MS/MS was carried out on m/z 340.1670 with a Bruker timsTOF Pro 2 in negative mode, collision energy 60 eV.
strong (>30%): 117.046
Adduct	[M-H]-
Neutral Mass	341.1739
Formula	C19H23N3O3
Fragments	117.046 C7H5N2-
Smiles	COC(=O)C1C2CCC(C2)C1NC(=O)CCn1cnc2ccccc21
